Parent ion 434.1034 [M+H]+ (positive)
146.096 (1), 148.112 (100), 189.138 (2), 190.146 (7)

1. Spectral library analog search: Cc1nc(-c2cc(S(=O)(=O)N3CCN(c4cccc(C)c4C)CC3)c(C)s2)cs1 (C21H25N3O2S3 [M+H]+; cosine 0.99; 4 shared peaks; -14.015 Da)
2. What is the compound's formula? C20H23N3O2S3
3. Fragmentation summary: 190.146 C12H18N2+, 148.112 C10H14N+
4. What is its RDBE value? 11
5. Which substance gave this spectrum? 1-(2,3-DIMETHYLPHENYL)-4-{[4-(4-METHYL-1,3-THIAZOL-2-YL)THIOPHEN-2-YL]SULFONYL}PIPERAZINE
6. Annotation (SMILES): Cc1csc(-c2csc(S(=O)(=O)N3CCN(c4cccc(C)c4C)CC3)c2)n1
7. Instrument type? Orbitrap ID-X
8. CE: 45% (normalized)
